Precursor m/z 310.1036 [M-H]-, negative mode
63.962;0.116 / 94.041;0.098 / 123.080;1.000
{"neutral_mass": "311.1104", "candidate_formulas": "C14H18FN3O2S (+1.6 ppm), C17H17N3OS (+5.3 ppm), C6H17ClF3N7O2 (+7.8 ppm); 37 CHNOPSFCl formulas within 10 ppm", "formula": "C14H18FN3O2S", "fragments": "94.041 C4H4N3-; 63.962 O2S-", "smiles": "CCCc1cc(NS(=O)(=O)Cc2ccc(C)c(F)c2)n[nH]1", "instrument": "Bruker timsTOF Pro 2", "collision_energy": "40 eV", "ccs": "171.5"}
